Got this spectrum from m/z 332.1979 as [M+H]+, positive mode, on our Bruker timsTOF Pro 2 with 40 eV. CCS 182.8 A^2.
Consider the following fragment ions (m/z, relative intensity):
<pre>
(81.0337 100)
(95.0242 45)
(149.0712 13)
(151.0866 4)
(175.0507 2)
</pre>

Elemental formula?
C18H25N3O3
Fragment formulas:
151.0866 C8H11N2O+, 149.0712 C8H9N2O+, 95.0242 C4H3N2O+, 81.0337 C5H5O+
Structural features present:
amide, furan, pyrazole
Identify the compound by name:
1-tert-butyl-N-[(furan-2-yl)methyl]-N-[(oxolan-2-yl)methyl]-1H-pyrazole-4-carboxamide
Proposed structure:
CC(C)(C)n1cc(C(=O)N(Cc2ccco2)CC2CCCO2)cn1
